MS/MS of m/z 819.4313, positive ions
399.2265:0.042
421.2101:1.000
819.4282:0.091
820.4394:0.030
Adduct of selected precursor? [2M+Na]+
Mass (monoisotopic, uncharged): 398.2206
Best-fit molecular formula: C23H30N2O4
MS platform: Bruker timsTOF Pro 2
CE: 20 eV
CCS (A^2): 282.5
